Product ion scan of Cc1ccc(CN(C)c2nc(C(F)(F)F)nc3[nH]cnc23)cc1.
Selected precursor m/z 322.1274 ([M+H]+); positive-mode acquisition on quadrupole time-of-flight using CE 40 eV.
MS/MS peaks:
218.0654 5
198.0597 3
105.0701 100
103.0540 4
79.0543 6
77.0386 6
